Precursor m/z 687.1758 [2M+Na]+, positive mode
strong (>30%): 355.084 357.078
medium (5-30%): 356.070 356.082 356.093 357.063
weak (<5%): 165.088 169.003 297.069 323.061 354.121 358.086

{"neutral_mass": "332.0928", "formula": "C17H17ClN2O3", "precursor_ion": "C34H34Cl2N4NaO6+", "smiles": "COC(=O)CN(C(=O)c1cc(C)cc(Cl)c1)c1cccc(C)n1", "name": "methyl 2-[1-(3-chloro-5-methylphenyl)-N-(6-methylpyridin-2-yl)formamido]acetate", "instrument": "Bruker timsTOF Pro 2", "collision_energy": "60 eV", "ccs": "251.4"}
